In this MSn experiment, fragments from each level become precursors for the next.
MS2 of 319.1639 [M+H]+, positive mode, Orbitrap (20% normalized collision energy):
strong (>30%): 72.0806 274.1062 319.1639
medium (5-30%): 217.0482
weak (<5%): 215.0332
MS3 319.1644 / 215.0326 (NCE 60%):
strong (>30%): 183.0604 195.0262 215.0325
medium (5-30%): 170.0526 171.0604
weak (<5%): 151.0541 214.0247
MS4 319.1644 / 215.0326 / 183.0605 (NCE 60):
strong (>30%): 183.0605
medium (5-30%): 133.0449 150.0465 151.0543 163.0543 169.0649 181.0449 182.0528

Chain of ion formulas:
C18H24FN2S+, minus C5H16N2 gives C13H8FS+, minus S gives C13H8F+
1. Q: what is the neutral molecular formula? C18H23FN2S
2. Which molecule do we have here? N~1~-{2-[(2-fluorophenyl)sulfanyl]benzyl}-N~1~,N~2~,N~2~-trimethyl-1,2-ethanediamine
3. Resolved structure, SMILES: CN(C)CCN(C)Cc1ccccc1Sc1ccccc1F
